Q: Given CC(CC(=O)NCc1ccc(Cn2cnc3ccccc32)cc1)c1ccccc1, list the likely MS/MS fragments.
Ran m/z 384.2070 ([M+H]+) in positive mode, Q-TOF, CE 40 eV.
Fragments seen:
>30% at m/z 120.0814 [C8H10N+]; 105.0702 [C8H9+].
5-30% at m/z 93.0700 [C7H9+]; 91.0545 [C7H7+]; 207.1173; 195.1178; 266.1540 [C18H20NO+].
<5% at m/z 161.0842 [C10H11NO+].
Collision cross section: 187.4
